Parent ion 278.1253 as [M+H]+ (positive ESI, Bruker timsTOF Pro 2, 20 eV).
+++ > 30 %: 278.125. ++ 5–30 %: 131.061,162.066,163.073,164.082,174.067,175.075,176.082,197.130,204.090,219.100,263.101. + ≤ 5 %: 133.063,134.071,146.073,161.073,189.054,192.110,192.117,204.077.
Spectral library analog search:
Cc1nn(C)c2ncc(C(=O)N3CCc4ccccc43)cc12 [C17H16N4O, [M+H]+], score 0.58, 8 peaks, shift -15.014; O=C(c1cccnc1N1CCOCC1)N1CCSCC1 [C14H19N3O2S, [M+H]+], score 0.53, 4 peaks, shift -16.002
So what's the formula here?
C12H15N5O3
Substructure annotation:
amide; methoxy; benzene ring
What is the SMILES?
CCOCC(=O)Nc1ccc(OC)c(-n2cnnn2)c1
